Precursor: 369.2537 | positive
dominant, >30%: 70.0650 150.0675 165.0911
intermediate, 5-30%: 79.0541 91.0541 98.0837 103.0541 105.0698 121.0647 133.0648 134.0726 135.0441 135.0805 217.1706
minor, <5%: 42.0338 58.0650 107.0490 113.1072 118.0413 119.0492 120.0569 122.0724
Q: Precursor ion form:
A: [M+H]+
Q: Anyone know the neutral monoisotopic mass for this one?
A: 368.2464
Q: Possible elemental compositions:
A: C23H32N2O2 (+0.1 ppm), C15H34ClFN6O (-0.7 ppm), C18H32F4N2O (+3.7 ppm), C13H33FN8OS (-4.8 ppm), C22H37ClO2 (-4.8 ppm); 16 CHNOPSFCl formulas within 5 ppm
Q: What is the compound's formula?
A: C23H32N2O2
Q: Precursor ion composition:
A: C23H33N2O2+
Q: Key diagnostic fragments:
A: 91.0541 = benzyl/tropylium
Q: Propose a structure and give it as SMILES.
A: COc1ccc(CCN2CCN(CCCc3ccccc3)CC2)cc1OC
Q: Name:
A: Cutamesine
Q: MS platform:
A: Orbitrap ID-X
Q: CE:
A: 60% (normalized)
